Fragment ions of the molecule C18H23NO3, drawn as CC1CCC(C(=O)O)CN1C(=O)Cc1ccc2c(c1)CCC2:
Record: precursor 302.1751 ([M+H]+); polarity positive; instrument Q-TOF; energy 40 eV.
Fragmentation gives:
**Large, over 30%** 131.0859
**Medium, 5 to 30%** 91.0549 98.0968 126.0918 144.1022
**Small, up to 5%** 115.0545 116.0617 129.0707
